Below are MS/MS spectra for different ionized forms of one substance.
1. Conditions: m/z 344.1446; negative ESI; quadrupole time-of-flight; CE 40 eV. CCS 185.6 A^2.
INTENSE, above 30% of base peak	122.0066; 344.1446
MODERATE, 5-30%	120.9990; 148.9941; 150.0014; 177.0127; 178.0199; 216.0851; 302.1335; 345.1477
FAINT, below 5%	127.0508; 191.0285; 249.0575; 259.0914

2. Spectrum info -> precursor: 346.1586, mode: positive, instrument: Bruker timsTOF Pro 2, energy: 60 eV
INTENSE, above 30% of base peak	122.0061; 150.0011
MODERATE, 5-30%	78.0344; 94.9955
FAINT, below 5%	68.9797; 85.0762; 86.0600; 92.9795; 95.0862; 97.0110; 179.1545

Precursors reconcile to 345.1519 from 344.1446 as [M-H]-, 345.1513 from 346.1586 as [M+H]+.
1. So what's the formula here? C18H23N3O2S
2. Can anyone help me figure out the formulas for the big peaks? from the [M+H]+ precursor, 150.0011 C7H4NOS+; 122.0061 C6H4NS+; 78.0344 C5H4N+
3. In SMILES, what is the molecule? CC(=O)N1CCN(C(=O)c2cc3[nH]ccc3s2)CC12CCCCC2
